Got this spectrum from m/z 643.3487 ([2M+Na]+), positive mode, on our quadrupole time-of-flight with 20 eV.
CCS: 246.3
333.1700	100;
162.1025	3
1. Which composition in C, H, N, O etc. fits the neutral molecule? C18H22N4O
2. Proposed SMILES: CCc1ccccc1C(=O)NC1CCCN(c2ncccn2)C1
